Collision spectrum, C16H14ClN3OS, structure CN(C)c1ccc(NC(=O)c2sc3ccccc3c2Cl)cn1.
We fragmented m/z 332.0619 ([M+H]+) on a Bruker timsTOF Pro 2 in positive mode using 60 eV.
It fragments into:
strong (>30%): 166.972 194.967
medium (5-30%): 95.061 121.040 122.072 123.000 132.003
weak (<5%): 110.084
CCS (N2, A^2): 178.5
